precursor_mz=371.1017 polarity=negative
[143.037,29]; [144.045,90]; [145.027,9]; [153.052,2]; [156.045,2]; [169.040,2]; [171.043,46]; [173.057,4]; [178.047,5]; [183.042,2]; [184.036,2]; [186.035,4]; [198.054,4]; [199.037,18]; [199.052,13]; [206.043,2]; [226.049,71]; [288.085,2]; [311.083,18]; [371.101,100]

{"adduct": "[M-H]-", "formula": "C20H15F3N2O2", "fragments": "311.083 C20H11N2O2-, 226.049 C11H7F3NO-, 171.043 C9H6F3-, 144.045 C9H6NO-, 143.037 C9H5NO-", "rdbe": "13", "smiles": "O=C(c1c[nH]c(=O)c2ccccc12)N1CCc2cccc(C(F)(F)F)c2C1", "instrument": "Bruker timsTOF Pro 2", "collision_energy": "40 eV", "ccs": "186.2"}
